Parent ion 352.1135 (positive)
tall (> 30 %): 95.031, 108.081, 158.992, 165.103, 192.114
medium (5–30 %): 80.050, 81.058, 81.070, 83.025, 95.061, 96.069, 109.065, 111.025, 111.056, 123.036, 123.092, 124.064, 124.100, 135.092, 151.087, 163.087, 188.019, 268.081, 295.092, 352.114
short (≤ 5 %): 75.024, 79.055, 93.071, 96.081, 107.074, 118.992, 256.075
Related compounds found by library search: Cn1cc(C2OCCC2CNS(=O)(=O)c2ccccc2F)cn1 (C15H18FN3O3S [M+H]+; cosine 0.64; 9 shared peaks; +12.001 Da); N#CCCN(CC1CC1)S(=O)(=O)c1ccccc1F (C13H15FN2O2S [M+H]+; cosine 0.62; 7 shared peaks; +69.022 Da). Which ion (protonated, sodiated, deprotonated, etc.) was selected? [M+H]+. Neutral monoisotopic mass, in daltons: 351.1053. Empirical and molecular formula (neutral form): C16H18FN3O3S. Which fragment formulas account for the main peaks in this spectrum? 268.081 C13H15FNO2S+; 158.992 C6H4FO2S+; 124.100 C7H12N2+; 123.092 C7H11N2+; 96.069 C5H8N2+. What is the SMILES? Cc1noc(C23CCCC2CN(S(=O)(=O)c2ccccc2F)C3)n1. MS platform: Bruker timsTOF Pro 2. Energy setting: 40 eV. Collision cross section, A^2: 171.6.
